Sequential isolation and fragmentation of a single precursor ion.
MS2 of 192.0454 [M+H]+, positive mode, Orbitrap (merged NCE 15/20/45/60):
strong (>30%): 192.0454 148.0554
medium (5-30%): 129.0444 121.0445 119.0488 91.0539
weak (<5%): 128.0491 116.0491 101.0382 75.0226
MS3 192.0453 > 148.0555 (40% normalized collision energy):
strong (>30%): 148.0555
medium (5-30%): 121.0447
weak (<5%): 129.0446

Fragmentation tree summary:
C10H7FNO2+ -(CO2)-> C9H7FN+
FORMULA	C10H6FNO2
SMILES	O=C(O)c1c(F)ccc2ccncc12
NAME	7-fluoroisoquinoline-8-carboxylic acid
